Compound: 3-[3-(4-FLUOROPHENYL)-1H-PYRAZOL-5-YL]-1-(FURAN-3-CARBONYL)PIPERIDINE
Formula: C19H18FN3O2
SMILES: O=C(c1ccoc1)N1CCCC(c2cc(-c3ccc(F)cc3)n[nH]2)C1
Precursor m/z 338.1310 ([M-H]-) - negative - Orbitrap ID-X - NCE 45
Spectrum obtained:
244.124 100 C14H15FN3-
215.098 18 C13H12FN2-
175.067 9 C10H8FN2-
227.098 8 C14H12FN2-
41.998 7 CNO-
338.130 6 C19H17FN3O2-
174.059 5 C10H7FN2-
242.109 5 C14H13FN3-
